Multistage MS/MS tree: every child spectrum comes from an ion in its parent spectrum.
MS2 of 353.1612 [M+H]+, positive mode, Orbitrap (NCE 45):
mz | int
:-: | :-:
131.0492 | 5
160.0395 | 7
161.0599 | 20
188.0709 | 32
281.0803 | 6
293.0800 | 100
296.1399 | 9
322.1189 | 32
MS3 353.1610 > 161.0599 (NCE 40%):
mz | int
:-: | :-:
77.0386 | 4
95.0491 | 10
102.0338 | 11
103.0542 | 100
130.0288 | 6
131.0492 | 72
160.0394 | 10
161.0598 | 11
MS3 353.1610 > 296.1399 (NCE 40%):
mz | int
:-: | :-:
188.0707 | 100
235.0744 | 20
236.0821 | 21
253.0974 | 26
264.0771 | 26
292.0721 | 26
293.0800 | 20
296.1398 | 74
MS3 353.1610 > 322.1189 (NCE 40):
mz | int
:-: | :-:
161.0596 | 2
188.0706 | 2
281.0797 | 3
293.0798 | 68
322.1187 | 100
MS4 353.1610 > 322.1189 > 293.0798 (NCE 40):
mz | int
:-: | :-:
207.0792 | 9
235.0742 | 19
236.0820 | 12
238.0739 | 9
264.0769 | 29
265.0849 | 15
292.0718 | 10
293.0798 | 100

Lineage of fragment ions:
C19H21N4O3+ -(C9H12N4O)-> C10H9O2+
C19H21N4O3+ -(C2H3NO)-> C17H18N3O2+
C19H21N4O3+ -(CH5N)-> C18H16N3O3+ -(C2H5)-> C16H11N3O3+
formula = C19H20N4O3
smiles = CNC(=O)N1N=C(c2ccc(N)cc2)c2cc3c(cc2CC1C)OCO3
